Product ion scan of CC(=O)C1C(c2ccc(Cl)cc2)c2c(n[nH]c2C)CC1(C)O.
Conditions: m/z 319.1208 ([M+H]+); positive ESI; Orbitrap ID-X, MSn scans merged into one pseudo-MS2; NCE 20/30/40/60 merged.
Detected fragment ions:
Peak m/z  Abundance
-------------------
41.039    12
42.034    12
77.038    12
79.054    14
95.060    94
96.068    16
106.065   19
139.086   27
147.092   60
181.076   10
259.100   100
319.121   9
